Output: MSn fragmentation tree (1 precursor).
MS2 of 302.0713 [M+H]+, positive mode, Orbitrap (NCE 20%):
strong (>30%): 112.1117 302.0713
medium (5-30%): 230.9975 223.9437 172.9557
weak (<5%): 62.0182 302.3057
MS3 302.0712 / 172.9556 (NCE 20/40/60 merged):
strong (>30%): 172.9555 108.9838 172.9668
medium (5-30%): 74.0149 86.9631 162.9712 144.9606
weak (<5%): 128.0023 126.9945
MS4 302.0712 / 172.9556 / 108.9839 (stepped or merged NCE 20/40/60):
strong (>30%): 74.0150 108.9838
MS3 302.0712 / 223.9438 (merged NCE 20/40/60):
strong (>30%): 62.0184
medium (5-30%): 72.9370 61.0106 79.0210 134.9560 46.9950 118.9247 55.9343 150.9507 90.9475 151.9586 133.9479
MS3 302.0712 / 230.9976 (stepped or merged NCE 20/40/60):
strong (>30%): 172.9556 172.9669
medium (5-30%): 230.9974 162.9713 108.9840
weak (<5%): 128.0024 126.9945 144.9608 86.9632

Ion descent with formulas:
C14H18Cl2NO2+, minus C7H15NO gives C7H3Cl2O+, minus CHClO gives C6H2Cl+
C14H18Cl2NO2+, minus C4H16N gives C10H2Cl2O2+
C14H18Cl2NO2+, minus C4H9N gives C10H9Cl2O2+
1. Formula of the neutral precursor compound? C14H17Cl2NO2
2. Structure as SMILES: CC(CN1CCCC1)OC(=O)c1ccc(Cl)cc1Cl
